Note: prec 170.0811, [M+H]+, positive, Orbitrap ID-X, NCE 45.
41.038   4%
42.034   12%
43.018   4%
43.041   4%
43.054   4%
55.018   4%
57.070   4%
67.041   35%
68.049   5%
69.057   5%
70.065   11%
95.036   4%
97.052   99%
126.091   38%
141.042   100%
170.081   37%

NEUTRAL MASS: 169.0739
FORMULA: C8H11NO3
FRAGMENTS: 141.042 C6H7NO3+, 126.091 C7H12NO+, 97.052 C5H7NO+, 70.065 C4H8N+, 69.057 C4H7N+, 68.049 C4H6N+, 67.041 C4H5N+, 41.038 C3H5+
NEUTRAL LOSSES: CO2 (carbon dioxide) to 126.091
SMILES: C(=O)(O)c1oc(CCC)nc1C
